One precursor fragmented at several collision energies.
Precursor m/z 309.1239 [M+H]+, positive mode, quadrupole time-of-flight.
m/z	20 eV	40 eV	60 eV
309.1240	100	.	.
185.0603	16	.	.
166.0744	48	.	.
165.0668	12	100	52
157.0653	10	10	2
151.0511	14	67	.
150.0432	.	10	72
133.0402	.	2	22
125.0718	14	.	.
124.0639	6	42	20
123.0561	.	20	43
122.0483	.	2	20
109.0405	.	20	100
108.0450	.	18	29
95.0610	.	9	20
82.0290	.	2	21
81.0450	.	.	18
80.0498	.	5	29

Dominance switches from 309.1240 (C18H17N2O3+) to 109.0405 (C5H5N2O+) across the collision energy range.
fragments	185.0603 C12H9O2+, 166.0744 C8H10N2O2+, 165.0668 C8H9N2O2+, 157.0653 C11H9O+, 151.0511 C7H7N2O2+, 150.0432 C7H6N2O2+, 133.0402 C7H5N2O+, 125.0718 C6H9N2O+
formula	C18H16N2O3
smiles	COc1ccc(NC(=O)COc2cccc3ccccc23)cn1
